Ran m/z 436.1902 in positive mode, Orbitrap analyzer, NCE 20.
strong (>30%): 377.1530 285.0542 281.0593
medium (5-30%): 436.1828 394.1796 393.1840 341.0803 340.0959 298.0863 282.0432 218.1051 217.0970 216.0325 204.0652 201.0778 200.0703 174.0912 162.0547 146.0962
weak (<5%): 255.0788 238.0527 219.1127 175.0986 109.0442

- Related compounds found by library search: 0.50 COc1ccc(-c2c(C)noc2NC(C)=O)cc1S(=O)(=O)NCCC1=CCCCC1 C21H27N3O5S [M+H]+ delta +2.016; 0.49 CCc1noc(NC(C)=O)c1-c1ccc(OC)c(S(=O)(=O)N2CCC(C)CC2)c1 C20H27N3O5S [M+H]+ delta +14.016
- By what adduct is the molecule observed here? [M+H]+
- Which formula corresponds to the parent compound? C21H29N3O5S
- Any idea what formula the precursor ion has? C21H30N3O5S+
- Which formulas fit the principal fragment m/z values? 394.1796 C19H28N3O4S+; 377.1530 C19H25N2O4S+; 340.0959 C14H18N3O5S+; 281.0593 C12H13N2O4S+; 218.1051 C12H14N2O2+; 217.0970 C12H13N2O2+; 200.0703 C12H10NO2+; 174.0912 C11H12NO+
- Characteristic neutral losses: C2H2O (ketene) to 394.1796
- Present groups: amide; methoxy; sulfonamide; benzene ring
- Name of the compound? N-{4-[3-(CYCLOHEPTYLSULFAMOYL)-4-METHOXYPHENYL]-3-ETHYL-1,2-OXAZOL-5-YL}ACETAMIDE
- Connectivity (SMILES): CCc1noc(NC(C)=O)c1-c1ccc(OC)c(S(=O)(=O)NC2CCCCCC2)c1
